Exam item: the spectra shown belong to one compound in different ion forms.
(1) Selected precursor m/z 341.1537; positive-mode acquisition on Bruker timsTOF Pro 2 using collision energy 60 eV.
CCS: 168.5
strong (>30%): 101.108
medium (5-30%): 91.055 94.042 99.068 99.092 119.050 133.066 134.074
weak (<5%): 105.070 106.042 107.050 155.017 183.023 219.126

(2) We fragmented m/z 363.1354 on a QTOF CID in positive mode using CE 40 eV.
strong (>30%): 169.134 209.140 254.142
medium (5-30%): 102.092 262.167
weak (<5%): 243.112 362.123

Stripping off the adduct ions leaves 340.1464 from 341.1537 as [M+H]+, 340.1462 from 363.1354 as [M+Na]+.
FORMULA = C16H24N2O4S
FRAGMENTS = from the [M+Na]+ precursor, 262.167 C15H22N2O2+; 243.112 C14H15N2O2+; 169.134 C9H17N2O+; 102.092 C5H12NO+
SMILES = CN1CCN(C(=O)CCCOc2ccc(S(C)(=O)=O)cc2)CC1
